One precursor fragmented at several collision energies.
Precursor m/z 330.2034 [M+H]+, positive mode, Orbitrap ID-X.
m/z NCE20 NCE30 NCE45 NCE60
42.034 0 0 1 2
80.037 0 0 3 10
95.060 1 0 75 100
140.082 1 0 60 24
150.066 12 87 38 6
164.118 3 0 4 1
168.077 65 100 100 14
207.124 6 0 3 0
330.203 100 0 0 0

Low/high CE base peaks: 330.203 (C16H24N7O+) / 95.060 (C5H7N2+).
{"fragments": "150.066 C7H8N3O+; 95.060 C5H7N2+; 80.037 C4H4N2+", "formula": "C16H23N7O", "smiles": "CCn1cnnc1C1CCCN(C(=O)c2cnc(N(C)C)cn2)C1"}
